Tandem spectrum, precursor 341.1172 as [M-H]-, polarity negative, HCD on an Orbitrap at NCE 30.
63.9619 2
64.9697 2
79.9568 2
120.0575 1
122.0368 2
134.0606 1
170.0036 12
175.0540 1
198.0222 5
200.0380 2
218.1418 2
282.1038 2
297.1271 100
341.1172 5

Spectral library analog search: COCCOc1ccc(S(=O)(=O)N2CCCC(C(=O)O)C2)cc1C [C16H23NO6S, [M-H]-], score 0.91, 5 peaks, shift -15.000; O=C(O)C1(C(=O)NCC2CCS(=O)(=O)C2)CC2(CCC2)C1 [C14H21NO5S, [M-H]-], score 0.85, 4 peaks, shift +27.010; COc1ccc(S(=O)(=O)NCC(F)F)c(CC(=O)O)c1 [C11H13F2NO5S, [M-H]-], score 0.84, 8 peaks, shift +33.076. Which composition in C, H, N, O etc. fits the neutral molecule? C15H22N2O5S. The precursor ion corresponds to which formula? C15H21N2O5S-. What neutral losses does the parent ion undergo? CO2 (carbon dioxide) to 297.1271. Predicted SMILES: C1CN(CC(=O)O)CCN(S(=O)(=O)c2ccc(OC)c(C)c2)C1.
